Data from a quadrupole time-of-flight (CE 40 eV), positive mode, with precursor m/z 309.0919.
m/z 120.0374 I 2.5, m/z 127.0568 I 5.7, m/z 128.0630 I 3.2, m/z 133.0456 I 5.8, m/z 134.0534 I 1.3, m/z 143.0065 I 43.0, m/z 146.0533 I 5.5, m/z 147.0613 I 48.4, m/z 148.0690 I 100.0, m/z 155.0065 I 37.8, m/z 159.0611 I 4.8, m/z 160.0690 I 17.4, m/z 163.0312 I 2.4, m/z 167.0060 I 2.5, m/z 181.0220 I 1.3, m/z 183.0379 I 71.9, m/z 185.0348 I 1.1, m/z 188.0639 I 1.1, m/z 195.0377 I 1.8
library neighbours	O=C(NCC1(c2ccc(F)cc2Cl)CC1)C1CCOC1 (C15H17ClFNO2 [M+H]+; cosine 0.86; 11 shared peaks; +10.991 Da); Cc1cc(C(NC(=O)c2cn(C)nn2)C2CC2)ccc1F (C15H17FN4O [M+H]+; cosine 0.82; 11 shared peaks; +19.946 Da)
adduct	[M+H]+
candidate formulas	C6H16Cl2F2N8 (+1.0 ppm), C10H15F2N4O3P (-1.2 ppm), C14H14ClFN4O (+2.0 ppm), C10H20F3O3PS (+7.6 ppm), C13H15F3O5 (-8.2 ppm); 63 CHNOPSFCl formulas within 10 ppm
formula	C14H14ClFN4O
smiles	O=C(Cn1ccnn1)NCC1(c2ccc(F)cc2Cl)CC1
